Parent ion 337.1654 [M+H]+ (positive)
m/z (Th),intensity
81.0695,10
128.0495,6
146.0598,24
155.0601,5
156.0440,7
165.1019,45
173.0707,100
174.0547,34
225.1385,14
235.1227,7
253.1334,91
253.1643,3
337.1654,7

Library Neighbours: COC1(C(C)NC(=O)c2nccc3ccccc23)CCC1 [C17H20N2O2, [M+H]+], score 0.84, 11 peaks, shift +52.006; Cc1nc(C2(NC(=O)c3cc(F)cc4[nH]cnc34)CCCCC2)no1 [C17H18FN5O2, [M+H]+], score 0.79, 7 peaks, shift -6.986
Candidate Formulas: C11H24N6O4S (+0.4 ppm), C19H20N4O2 (-1.5 ppm), C14H20F4N4O (+2.4 ppm), C18H24O6 (+2.5 ppm), C16H29FO2S2 (-3.5 ppm); 22 CHNOPSFCl formulas within 5 ppm
Formula: C19H20N4O2
Smiles: c1ccc2ccc(C(=O)NC3(c4nc(C)no4)CCCCC3)nc2c1
Instrument: Orbitrap ID-X
Collision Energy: 30% (normalized)
